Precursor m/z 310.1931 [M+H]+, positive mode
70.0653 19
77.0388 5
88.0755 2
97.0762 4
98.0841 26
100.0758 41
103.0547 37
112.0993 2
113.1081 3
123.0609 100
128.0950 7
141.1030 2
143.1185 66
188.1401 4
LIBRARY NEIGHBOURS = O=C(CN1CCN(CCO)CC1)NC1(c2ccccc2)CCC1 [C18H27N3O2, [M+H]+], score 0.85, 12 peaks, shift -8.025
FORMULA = C16H24FN3O2
FRAGMENTS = 143.1185 C7H15N2O+; 128.0950 C6H12N2O+; 123.0609 C8H8F+; 103.0547 C8H7+; 100.0758 C5H10NO+; 98.0841 C5H10N2+; 77.0388 C6H5+; 70.0653 C4H8N+
NAME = N-[1-(4-fluorophenyl)ethyl]-2-[4-(2-hydroxyethyl)piperazin-1-yl]acetamide
SMILES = CC(NC(=O)CN1CCN(CCO)CC1)c1ccc(F)cc1
INSTRUMENT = Bruker timsTOF Pro 2
COLLISION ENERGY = 40 eV
CCS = 172.6
